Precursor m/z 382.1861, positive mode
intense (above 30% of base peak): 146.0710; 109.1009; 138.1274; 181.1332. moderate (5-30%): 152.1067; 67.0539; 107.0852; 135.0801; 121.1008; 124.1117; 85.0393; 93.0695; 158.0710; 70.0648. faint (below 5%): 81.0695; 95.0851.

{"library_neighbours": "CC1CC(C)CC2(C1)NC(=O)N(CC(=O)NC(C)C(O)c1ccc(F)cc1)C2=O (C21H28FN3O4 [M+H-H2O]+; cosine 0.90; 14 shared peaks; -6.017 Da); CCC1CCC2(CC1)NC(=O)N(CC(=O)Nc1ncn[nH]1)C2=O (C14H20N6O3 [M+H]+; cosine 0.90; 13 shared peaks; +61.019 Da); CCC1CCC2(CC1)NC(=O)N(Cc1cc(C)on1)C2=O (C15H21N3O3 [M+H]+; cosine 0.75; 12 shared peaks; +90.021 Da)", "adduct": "[M+H]+", "formula": "C20H23N5O3", "groups": "amide, imide, urea, benzene ring", "smiles": "n1ccnc2cc(NC(=O)CN3C(=O)NC4(CC(C)CC(C)C4)C3=O)ccc12", "instrument": "Orbitrap ID-X", "collision_energy": "NCE 60%"}
